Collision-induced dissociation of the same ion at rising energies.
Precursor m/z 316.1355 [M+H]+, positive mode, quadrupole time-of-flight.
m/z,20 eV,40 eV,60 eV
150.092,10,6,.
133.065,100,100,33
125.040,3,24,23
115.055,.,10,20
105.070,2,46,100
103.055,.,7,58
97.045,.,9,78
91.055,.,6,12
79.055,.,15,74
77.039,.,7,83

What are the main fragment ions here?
150.092 C9H12NO+; 115.055 C9H7+; 105.070 C8H9+; 103.055 C8H7+; 97.045 C6H6F+; 79.055 C6H7+
Formula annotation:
C18H18FNO3
Suggested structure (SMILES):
CCc1ccccc1C(=O)NC(CC(=O)O)c1ccc(F)cc1
